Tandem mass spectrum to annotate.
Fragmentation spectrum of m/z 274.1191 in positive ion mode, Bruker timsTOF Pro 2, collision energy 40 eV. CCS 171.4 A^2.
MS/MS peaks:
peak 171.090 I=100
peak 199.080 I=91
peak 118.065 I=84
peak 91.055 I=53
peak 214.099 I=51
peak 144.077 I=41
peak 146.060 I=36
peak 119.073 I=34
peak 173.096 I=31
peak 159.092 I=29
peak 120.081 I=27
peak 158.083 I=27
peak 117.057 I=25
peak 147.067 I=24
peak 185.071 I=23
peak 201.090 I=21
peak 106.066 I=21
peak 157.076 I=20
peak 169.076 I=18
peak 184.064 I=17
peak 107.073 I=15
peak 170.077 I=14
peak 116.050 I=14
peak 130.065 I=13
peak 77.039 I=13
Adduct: [M+H]+
Precursor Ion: C14H16N3O3+
Formula: C14H15N3O3
Smiles: COCC(=O)Nc1ccc(Oc2ncccn2)cc1C
